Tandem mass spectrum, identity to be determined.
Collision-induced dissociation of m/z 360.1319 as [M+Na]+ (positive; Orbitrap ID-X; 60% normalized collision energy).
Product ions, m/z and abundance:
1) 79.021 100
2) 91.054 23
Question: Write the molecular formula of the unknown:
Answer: C19H19N3O3
Question: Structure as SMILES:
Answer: CCC(=NNC(=O)c1c(-c2ccccc2)noc1C)c1ccc(C)o1
